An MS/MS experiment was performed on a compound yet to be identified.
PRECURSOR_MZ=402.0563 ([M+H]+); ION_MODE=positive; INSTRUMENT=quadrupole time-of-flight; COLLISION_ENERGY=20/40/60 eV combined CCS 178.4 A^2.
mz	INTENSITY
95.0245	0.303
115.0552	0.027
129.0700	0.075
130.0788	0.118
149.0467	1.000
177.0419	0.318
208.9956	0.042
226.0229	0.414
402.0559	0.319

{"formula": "C17H16BrN5O2", "smiles": "O=C(Cn1ncn2nccc2c1=O)N1CCCC1c1ccccc1Br"}
